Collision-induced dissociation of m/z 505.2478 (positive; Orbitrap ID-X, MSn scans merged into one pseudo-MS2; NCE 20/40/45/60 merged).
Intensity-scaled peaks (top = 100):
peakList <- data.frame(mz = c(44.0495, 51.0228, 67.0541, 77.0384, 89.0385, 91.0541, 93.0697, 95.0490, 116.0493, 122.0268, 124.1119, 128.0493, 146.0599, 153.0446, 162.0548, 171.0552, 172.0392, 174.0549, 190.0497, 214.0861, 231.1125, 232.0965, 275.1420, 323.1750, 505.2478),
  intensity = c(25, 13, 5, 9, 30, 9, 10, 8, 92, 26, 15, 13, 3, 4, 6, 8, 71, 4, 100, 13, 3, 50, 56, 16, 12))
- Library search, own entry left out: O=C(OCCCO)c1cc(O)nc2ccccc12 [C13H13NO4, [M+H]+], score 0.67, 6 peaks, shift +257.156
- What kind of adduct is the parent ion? [M+H]+
- Monoisotopic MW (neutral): 504.2406
- Formula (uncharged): C25H36N4O5S
- formula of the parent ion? C25H37N4O5S+
- Main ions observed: 275.1420 C12H23N2O3S+; 214.0861 C13H12NO2+; 172.0392 C10H6NO2+; 124.1119 C8H14N+; 122.0268 C3H8NO2S+; 116.0493 C8H6N+; 89.0385 C7H5+; 44.0495 C2H6N+
- Assign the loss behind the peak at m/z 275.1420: C13H14N2O2
- Substructure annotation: amide; alcohol; tertiary amine; sulfonamide; benzene ring; pyridine; piperidine
- SMILES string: CC(C)n1c(=O)c(C(=O)NC2CC3CCC(C2)N3CC(O)CN(C)S(C)(=O)=O)cc2ccccc21
- Name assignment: Velusetrag
